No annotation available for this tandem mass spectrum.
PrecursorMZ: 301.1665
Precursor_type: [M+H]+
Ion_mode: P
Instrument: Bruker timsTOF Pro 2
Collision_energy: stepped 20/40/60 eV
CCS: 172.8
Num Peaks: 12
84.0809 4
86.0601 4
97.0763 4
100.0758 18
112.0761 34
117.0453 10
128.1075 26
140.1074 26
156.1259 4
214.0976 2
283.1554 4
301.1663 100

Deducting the [M+H]+ adduct from the precursor gives 301.1665 - 1.0073 = 300.1592 Da.
Filtering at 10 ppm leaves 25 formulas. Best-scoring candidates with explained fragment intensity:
C16H20N4O2 +2.0 ppm, 100%
C11H20F4N4O +6.3 ppm, 93%
C9H17FN10O +7.1 ppm, 100%
Tied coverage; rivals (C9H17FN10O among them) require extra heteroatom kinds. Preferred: C16H20N4O2, +2.0 ppm, RDBE 9.
Taking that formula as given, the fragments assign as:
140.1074 C8H14NO+, loss of C8H7N3O
128.1075 C7H14NO+, loss of C9H7N3O
117.0453 C7H5N2+, loss of C9H16N2O2
112.0761 C6H10NO+, loss of C10H11N3O
100.0758 C5H10NO+, loss of C11H11N3O; methylene-morpholinium
97.0763 C5H9N2+, loss of C11H12N2O2
84.0809 C5H10N+, loss of C11H11N3O2
These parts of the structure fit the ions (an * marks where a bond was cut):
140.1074 *CC1(N2CCOCC2)CC1
128.1075 *C1(N2CCOCC2)CC1
117.0453 *c1ncc(C#N)cc1C
100.0758 *C(=O)NCC1(*)CC1
The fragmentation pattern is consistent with c1nc(C(=O)NCC2(N3CCOCC3)CC2)c(C)cc1C#N, formula C16H20N4O2.
